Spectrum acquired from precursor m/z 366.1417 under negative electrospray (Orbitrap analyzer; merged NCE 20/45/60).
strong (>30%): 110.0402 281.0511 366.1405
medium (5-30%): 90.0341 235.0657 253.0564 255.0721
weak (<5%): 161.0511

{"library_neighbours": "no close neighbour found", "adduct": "[M-H]-", "candidate_formulas": "C17H26N3O2PS (+1.7 ppm), C21H19F2N3O (-1.7 ppm), C16H28ClFNO3P (+2.8 ppm), C8H18F5N9O2 (-3.8 ppm), C16H17N9O2 (-4.2 ppm); 36 CHNOPSFCl formulas within 5 ppm", "formula": "C21H19F2N3O", "fragments": "255.0721 C15H9F2N2-; 253.0564 C15H7F2N2-; 235.0657 C15H8FN2-; 110.0402 C6H5FN-; 90.0341 C6H4N-", "groups": "amide; aniline nitrogen; benzene ring; pyridine; piperidine; aryl fluoride", "smiles": "O=C(c1cnc2ccc(F)cc2c1Nc1cccc(F)c1)N1CCCCC1"}
